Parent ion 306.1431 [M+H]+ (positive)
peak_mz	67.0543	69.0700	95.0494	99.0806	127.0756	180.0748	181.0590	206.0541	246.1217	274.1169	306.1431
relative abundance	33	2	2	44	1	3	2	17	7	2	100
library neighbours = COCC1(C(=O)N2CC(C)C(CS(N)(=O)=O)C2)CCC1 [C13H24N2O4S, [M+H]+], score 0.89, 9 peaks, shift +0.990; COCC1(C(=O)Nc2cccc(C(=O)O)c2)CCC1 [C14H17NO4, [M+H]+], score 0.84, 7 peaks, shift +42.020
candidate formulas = C15H22ClF2NO (+0.1 ppm), C10H19F4N3O3 (-1.4 ppm), C13H18F3N3O2 (+2.3 ppm), C11H23F3NO3P (-3.1 ppm), C13H21F2N3OS (-5.0 ppm); 13 CHNOPSFCl formulas within 5 ppm
formula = C13H18F3N3O2
rdbe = 5
smiles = COCC1(C(=O)Nc2c(C)c(C(F)(F)F)nn2C)CCC1
instrument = Orbitrap ID-X
collision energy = NCE 20
